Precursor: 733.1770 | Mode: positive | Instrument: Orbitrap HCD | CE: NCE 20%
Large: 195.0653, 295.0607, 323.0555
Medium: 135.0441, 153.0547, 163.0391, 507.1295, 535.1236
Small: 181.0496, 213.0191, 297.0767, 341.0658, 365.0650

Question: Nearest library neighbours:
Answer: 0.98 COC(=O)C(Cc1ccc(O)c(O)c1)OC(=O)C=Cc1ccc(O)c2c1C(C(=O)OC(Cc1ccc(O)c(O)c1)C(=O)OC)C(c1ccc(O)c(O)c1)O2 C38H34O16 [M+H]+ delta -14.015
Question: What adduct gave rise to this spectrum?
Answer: [M+H]+
Question: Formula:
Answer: C37H32O16
Question: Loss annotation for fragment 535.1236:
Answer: C9H10O5
Question: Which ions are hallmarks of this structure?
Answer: 163.0391 = caffeoyl acylium
Question: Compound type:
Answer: Phenylpropanoids and polyketides > 2-arylbenzofuran flavonoids
Question: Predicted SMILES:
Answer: c1cc(CC(OC(=O)C2c3c(C=CC(=O)OC(Cc4ccc(O)c(O)c4)C(=O)OC)ccc(O)c3OC2c2ccc(O)c(O)c2)C(=O)O)cc(O)c1O
Question: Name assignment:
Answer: 9'-Methyl lithospermate B
